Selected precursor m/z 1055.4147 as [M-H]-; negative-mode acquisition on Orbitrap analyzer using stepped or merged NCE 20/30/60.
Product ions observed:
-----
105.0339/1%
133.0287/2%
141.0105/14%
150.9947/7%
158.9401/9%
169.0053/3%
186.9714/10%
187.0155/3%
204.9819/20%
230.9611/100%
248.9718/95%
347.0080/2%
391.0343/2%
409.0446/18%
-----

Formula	C52H74Cl2O18
Smiles	CCc1c(Cl)c(O)c(Cl)c(O)c1C(=O)OC1C(C)OC(OCC2=CC=CCC(O)C(C)=CC(CC)C(OC3OC(C)(C)C(OC(=O)C(C)C)C(O)C3O)C(C)=CC(C)=CCC(C(C)O)OC2=O)C(OC)C1O
Name	Fidaxomicin
Main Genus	Dactylosporangium
